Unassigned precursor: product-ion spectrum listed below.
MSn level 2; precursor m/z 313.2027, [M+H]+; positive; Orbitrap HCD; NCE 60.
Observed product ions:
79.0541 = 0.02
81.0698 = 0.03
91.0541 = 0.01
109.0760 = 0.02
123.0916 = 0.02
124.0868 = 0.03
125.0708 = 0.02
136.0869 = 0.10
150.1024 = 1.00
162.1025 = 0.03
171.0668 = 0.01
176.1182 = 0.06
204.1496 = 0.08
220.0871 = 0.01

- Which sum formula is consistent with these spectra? C18H24N4O
- Candidate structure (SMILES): Cc1cc(C)nc(N2CCCC(COc3cccc(C)n3)C2)n1
